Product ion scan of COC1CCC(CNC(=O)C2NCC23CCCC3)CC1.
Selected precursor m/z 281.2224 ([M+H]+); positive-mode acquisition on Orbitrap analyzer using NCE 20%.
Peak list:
95.0851 = 37, 109.0644 = 17, 112.1117 = 13, 138.0910 = 10, 144.1379 = 14, 220.1694 = 30, 252.1957 = 12, 281.2224 = 100
